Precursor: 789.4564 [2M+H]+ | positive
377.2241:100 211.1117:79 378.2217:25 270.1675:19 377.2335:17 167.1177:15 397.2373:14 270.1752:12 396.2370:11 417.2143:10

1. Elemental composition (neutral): C24H30N2O3
2. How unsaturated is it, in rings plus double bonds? 11
3. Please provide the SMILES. COc1ccc(C(Cc2ccccc2)NC(=O)N2CCC(O)(C3CC3)CC2)cc1
4. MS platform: Bruker timsTOF Pro 2
5. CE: 40 eV
6. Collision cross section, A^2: 271.5
